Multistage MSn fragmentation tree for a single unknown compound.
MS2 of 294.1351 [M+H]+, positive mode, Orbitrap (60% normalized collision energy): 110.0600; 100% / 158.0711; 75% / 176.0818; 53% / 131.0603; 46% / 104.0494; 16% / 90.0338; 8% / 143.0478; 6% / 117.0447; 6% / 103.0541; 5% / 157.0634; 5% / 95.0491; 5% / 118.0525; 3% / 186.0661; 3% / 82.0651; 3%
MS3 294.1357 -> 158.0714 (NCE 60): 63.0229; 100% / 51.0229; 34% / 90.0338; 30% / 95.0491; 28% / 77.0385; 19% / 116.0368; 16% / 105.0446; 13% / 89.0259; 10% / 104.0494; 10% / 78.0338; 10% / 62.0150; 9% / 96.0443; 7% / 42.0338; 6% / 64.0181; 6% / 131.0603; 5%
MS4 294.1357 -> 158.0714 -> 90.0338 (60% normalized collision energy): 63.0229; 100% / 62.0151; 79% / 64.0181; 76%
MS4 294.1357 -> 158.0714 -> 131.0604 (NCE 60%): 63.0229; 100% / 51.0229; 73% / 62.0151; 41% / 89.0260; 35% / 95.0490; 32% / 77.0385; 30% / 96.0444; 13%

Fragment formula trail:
C16H16N5O+ -(C7H8N2O)-> C9H8N3+ -(C3H4N2)-> C6H4N+
C16H16N5O+ -(C7H8N2O)-> C9H8N3+ -(CHN)-> C8H7N2+
1. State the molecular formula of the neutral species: C16H15N5O
2. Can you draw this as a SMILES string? Cc1cc(NC(=O)c2cncc(-c3cnn(C)c3)c2)ccn1
